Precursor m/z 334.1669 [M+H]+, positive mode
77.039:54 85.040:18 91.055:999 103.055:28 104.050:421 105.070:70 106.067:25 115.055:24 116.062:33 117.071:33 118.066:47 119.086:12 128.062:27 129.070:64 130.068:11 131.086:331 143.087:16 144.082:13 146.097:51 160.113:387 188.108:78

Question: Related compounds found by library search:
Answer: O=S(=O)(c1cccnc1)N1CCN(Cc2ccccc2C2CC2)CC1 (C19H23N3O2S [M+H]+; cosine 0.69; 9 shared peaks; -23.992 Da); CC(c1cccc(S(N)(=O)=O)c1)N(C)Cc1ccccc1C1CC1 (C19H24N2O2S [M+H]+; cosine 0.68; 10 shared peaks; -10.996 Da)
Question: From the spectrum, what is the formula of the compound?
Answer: C19H19N5O
Question: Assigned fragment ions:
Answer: 188.108 C12H14NO+, 160.113 C11H14N+, 131.086 C10H11+, 105.070 C8H9+, 91.055 C7H7+
Question: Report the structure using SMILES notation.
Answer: c1ccccc1C1(C)CN(C(=O)Cn2nnnc2-c2ccccc2)C1
Question: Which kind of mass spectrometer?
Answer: Bruker timsTOF Pro 2
Question: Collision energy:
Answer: 40 eV
Question: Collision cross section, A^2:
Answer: 184.4
